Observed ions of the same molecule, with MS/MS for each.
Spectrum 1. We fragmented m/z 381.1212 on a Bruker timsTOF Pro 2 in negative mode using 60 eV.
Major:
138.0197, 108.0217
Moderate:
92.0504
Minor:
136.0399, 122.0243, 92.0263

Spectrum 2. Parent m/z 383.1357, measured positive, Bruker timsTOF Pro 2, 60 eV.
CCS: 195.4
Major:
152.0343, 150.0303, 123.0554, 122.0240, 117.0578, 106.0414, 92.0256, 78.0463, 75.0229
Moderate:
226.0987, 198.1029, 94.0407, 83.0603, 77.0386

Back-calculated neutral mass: 382.1285 from 381.1212 as [M-H]-; 382.1284 from 383.1357 as [M+H]+.
Q: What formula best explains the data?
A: C19H18N4O5
Q: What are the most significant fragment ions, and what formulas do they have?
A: from the [M-H]- precursor, 138.0197 C6H4NO3-, 92.0504 C6H6N-
Q: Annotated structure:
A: Cc1c(NC(=O)COc2ccc([N+](=O)[O-])cc2)c(=O)n(-c2ccccc2)n1C
